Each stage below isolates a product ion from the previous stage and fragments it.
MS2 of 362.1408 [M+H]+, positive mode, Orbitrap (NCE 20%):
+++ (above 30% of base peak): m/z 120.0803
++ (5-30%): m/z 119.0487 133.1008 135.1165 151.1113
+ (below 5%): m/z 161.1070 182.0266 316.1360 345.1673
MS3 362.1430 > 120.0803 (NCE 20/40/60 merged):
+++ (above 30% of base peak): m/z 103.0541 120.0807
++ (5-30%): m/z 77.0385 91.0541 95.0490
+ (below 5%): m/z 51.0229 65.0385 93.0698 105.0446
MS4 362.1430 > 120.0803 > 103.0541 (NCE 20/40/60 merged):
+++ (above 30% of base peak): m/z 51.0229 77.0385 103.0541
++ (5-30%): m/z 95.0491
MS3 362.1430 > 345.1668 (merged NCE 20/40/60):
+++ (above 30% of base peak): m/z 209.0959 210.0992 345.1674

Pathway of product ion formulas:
C19H24NO4S+ -(C11H14O4S)-> C8H10N+ -(H3N)-> C8H7+
1. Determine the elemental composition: C19H23NO4S
2. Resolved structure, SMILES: Cc1cc(C)c(C)c(S(=O)(=O)NC(Cc2ccccc2)C(=O)O)c1C
3. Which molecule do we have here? ((2,3,5,6-tetramethylphenyl)sulfonyl)phenylalanine
